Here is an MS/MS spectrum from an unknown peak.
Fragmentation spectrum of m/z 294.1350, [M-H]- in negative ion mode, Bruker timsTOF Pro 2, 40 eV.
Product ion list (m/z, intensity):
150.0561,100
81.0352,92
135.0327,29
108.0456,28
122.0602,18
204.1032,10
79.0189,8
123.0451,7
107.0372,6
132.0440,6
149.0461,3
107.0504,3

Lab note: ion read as [M-H]-, so M = 294.1350 + 1.0073 = 295.1423 Da.
Elemental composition C15H21NO5 (+1.0 ppm, RDBE 6), picked from 19 formulas within 10 ppm.
Taking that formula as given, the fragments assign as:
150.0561 C8H8NO2-, loss of C7H12O3
135.0327 C7H5NO2-, loss of C8H15O3
122.0602 C7H8NO-, loss of C8H12O4
108.0456 C6H6NO-, loss of C9H14O4
81.0352 C5H5O-, loss of C10H15NO4
Which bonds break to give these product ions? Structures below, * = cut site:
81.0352 *c1coc(C)c1
Answer: C15H21NO5, CCOC1CC(NC(=O)c2coc(C)c2)(C(=O)O)C1(C)C
